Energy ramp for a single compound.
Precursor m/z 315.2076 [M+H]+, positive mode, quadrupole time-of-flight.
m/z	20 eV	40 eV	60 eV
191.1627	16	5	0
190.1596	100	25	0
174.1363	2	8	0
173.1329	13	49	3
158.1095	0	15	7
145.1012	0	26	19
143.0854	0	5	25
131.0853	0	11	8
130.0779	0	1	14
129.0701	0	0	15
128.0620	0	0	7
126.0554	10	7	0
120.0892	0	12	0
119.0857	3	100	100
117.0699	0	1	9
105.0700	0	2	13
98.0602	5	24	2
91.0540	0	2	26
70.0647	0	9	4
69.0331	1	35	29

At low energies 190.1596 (C13H20N+) dominates the spectrum; 119.0857 (C9H11+) does so at high energies.
1. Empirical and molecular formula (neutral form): C19H26N2O2
2. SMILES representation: Cc1cccc(C2CCCCN2C(=O)CNC(=O)C2CC2)c1C
